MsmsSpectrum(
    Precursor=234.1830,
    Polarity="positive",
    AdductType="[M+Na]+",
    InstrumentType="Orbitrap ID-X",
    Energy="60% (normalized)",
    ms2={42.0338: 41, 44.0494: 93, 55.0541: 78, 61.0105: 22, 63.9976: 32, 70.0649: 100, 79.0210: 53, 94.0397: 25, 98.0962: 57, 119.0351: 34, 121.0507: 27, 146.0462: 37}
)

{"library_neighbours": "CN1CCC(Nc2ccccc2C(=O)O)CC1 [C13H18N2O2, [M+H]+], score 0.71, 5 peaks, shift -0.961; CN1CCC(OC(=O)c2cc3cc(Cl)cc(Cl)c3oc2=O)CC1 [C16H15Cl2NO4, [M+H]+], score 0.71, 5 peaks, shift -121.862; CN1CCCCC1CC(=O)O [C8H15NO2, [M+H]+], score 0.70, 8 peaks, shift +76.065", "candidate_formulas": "C13H25NO (+0.8 ppm)", "formula": "C13H25NO", "precursor_ion": "C13H25NNaO+", "fragments": "98.0962 C6H12N+, 70.0649 C4H8N+, 55.0541 C4H7+, 44.0494 C2H6N+, 42.0338 C2H4N+", "class": "Monoterpenoids", "name": "Ethyl menthane carboxamide", "smiles": "CCNC(=O)C1CC(C)CCC1C(C)C"}
